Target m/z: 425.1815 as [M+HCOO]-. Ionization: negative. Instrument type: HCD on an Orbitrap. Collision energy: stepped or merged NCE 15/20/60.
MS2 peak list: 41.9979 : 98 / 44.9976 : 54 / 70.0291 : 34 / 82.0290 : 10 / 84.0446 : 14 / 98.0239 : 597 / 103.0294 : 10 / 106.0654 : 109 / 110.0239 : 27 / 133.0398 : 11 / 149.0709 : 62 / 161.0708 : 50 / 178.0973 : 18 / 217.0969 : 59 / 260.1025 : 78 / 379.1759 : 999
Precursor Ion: C22H25N4O5-
Formula: C21H24N4O3
Smiles: O=C(CCNC(=O)C1CC(=O)N(Cc2ccccc2)C1)NCc1cccnc1
